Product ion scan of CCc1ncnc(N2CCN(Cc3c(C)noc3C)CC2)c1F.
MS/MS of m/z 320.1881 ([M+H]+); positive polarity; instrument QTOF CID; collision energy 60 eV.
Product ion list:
mz,Int.
126.0589,1000
154.0778,950
125.0512,390
141.0827,358
168.0936,355
112.0436,257
156.0935,256
140.0619,240
153.0711,228
68.0502,227
162.1030,175
139.0547,170
142.0791,162
133.0646,148
140.0749,146
141.0693,123
148.0871,122
182.1092,89
110.0606,80
209.1199,76
CCS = 181.8
